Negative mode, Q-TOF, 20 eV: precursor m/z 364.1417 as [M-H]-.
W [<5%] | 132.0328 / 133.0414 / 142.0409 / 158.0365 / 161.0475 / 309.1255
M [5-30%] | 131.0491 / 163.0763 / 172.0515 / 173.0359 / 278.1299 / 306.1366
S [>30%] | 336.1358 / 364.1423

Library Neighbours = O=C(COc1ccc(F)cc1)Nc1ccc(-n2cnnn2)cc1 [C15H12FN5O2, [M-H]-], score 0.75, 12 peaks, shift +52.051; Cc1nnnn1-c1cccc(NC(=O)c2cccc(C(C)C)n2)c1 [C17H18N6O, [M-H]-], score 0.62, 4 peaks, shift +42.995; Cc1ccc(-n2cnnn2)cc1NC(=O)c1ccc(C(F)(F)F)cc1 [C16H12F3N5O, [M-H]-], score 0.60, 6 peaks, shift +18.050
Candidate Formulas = C19H19N5O3 (+0.5 ppm), C11H20FN7O6 (+8.4 ppm), C10H22F3N5O6 (-8.9 ppm); 69 CHNOPSFCl formulas within 10 ppm
Formula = C19H19N5O3
Fragments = 306.1366 C17H16N5O-, 163.0763 C10H11O2-, 131.0491 C9H7O-
Name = 2-[(2,2-dimethyl-2,3-dihydro-1-benzofuran-7-yl)oxy]-N-[3-(1H-1,2,3,4-tetrazol-1-yl)phenyl]acetamide
Smiles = CC1(C)Cc2cccc(OCC(=O)Nc3cccc(-n4cnnn4)c3)c2O1
